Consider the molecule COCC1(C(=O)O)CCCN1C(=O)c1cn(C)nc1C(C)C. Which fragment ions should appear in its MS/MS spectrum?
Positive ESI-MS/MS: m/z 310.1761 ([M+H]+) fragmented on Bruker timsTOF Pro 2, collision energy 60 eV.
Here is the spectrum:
M (5-30%): [82.0295,82.0661,92.0501,106.0657,108.0684,123.0924,133.0767]
S (above 30% of base peak): [83.0613,95.0610,109.0401,123.0559,151.0872]
